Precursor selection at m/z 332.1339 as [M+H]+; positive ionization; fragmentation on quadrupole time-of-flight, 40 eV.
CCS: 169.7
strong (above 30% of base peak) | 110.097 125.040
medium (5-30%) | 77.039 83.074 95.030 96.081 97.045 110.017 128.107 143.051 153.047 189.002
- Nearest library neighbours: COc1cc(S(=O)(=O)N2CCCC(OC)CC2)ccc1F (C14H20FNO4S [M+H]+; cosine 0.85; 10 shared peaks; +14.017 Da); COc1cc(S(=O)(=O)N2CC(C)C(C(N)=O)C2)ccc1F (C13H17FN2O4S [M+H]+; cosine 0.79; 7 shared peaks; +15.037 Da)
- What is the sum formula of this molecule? C15H22FNO4S
- Which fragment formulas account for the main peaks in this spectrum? 125.040 C7H6FO+; 110.097 C7H12N+; 83.074 C5H9N+
- Anyone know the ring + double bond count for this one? 5
- What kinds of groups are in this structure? methoxy; sulfonamide; benzene ring; aryl fluoride
- What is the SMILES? COCC1CCCCN(S(=O)(=O)c2ccc(F)c(OC)c2)C1
